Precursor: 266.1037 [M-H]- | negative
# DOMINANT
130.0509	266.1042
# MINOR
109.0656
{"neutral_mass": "267.1107", "candidate_formulas": "C9H13F4N5 (+1.0 ppm), C13H17NO5 (+1.1 ppm), C11H19F2NO2S (+1.9 ppm), C10H18FNO6 (-3.1 ppm), C14H13N5O (-3.9 ppm); 12 CHNOPSFCl formulas within 10 ppm", "formula": "C13H17NO5", "fragments": "130.0509 C5H8NO3-", "smiles": "Cc1ccc(CCC(=O)N2CCOC(C(=O)O)C2)o1", "instrument": "Bruker timsTOF Pro 2", "collision_energy": "20 eV", "ccs": "165.3"}
